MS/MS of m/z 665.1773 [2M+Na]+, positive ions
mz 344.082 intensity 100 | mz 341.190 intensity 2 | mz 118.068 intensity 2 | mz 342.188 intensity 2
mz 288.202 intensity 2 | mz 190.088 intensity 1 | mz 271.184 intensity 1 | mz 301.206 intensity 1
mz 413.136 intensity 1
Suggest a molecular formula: C15H13F2N3O3
Best-matching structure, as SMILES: O=C(O)c1cc(NC(=O)C2(c3c(F)cccc3F)CCC2)n[nH]1
Structure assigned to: 3-[1-(2,6-difluorophenyl)cyclobutaneamido]-1H-pyrazole-5-carboxylic acid
Which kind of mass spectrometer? Bruker timsTOF Pro 2
Which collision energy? stepped 20/40/60 eV
CCS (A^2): 258.4
